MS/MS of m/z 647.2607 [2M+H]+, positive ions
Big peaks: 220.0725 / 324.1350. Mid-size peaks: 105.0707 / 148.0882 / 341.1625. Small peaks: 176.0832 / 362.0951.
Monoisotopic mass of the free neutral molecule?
323.1270
What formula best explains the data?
C18H17N3O3
Fragment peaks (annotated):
324.1350 C18H18N3O3+, 220.0725 C10H10N3O3+, 176.0832 C9H10N3O+, 105.0707 C8H9+
SMILES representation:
CC(NC(=O)Cn1c(-c2ccccc2)noc1=O)c1ccccc1
Instrument:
Bruker timsTOF Pro 2
CE:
20 eV
Collision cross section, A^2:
241.0
